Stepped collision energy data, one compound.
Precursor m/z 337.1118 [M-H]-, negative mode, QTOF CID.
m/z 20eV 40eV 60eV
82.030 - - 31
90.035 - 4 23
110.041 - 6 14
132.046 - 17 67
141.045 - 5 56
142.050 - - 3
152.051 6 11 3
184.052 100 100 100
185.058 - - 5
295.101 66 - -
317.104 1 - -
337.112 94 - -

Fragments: 295.101 C16H12FN4O-; 184.052 C10H6N3O-; 141.045 C9H5N2-; 132.046 C8H6NO-; 110.041 C6H5FN-; 90.035 C6H4N-
Formula: C18H15FN4O2
Smiles: CC(=O)Nc1ccc(F)c(C(=O)Nc2cccc(-c3ncc[nH]3)c2)c1
